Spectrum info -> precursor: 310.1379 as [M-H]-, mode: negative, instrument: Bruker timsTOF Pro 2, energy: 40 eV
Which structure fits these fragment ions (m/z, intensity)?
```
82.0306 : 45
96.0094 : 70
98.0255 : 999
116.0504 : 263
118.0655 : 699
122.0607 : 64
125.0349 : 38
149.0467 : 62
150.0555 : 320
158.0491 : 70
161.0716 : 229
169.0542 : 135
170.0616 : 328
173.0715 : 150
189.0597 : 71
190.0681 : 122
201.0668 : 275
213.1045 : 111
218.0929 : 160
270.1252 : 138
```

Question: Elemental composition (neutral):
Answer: C15H19F2N3O2
Question: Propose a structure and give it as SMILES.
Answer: c1ccncc1C1C(C(=O)NCCC(C)(F)F)CC(=O)N1C
